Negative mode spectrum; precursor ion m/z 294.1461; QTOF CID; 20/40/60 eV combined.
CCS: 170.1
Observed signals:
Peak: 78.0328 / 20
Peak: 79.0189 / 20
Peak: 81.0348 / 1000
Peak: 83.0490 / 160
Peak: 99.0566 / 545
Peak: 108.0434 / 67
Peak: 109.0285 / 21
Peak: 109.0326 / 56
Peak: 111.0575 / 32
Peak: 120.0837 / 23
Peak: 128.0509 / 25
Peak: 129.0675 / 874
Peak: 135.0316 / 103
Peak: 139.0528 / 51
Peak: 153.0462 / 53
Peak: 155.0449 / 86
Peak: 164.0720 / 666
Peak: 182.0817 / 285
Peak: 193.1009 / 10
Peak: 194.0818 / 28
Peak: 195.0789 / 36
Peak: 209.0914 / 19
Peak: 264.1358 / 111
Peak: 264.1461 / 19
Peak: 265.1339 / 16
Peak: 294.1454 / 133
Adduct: [M-H]-
Neutral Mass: 295.1532
Formula: C14H21N3O4
Smiles: CCc1noc(CC)c1CC(=O)N1CCOCC1C(N)=O
